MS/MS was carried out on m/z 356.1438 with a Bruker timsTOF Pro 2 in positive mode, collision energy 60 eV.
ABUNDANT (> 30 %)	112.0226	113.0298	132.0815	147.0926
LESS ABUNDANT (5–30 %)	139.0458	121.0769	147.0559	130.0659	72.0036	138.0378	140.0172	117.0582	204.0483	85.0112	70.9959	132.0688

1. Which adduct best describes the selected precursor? [M+H]+
2. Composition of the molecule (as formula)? C19H21N3O2S
3. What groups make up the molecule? amide; lactam; benzene ring; thiazole
4. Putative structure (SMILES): Cc1nc(CC2CC2)sc1C(=O)Nc1ccc2c(c1)CCCC(=O)N2
5. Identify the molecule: 2-(cyclopropylmethyl)-4-methyl-N-(2-oxo-2,3,4,5-tetrahydro-1H-1-benzazepin-7-yl)-1,3-thiazole-5-carboxamide
